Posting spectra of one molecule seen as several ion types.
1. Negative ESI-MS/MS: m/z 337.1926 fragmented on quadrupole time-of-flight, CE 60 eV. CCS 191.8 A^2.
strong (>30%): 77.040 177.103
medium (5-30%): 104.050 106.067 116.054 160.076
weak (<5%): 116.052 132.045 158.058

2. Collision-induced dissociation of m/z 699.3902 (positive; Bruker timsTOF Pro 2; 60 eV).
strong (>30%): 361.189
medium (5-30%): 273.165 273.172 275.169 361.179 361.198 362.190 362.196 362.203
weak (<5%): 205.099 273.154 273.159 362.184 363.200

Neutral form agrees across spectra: 338.1999 from 337.1926 as [M-H]-, 338.2005 from 699.3902 as [2M+Na]+.
{"formula": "C21H26N2O2", "fragments": "from the [2M+Na]+ precursor, 361.189 C21H26N2NaO2+", "smiles": "c1cc(CC)ccc1CCC(=O)NC(C)C(=O)NCc1ccccc1"}
